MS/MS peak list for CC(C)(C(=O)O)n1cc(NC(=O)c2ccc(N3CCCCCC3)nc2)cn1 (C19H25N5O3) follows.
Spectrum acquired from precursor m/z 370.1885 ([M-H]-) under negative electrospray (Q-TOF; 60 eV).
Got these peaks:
93.046:9 108.020:26 175.124:100 184.053:30 230.131:16 242.130:49 255.125:9 310.168:16
CCS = 187.0
